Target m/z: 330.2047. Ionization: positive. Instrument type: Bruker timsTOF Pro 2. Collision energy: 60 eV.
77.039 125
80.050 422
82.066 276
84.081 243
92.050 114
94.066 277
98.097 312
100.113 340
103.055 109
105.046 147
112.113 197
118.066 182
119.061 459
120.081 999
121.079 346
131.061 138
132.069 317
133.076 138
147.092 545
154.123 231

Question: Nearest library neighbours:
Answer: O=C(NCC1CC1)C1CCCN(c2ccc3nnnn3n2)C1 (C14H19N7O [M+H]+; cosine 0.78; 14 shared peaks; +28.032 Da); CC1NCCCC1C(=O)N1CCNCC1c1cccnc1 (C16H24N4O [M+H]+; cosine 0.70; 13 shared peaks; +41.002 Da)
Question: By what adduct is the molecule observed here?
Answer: [M+H]+
Question: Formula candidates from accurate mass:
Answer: C14H28N5O2P (-1.9 ppm), C16H23N7O (+3.1 ppm), C11H29FN5O3P (-5.4 ppm), C11H23F4N7 (+7.0 ppm); 22 CHNOPSFCl formulas within 10 ppm
Question: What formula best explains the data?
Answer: C16H23N7O
Question: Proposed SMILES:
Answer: O=C(C1CCCN(c2ccc3nnnn3n2)C1)N1CCCCCC1
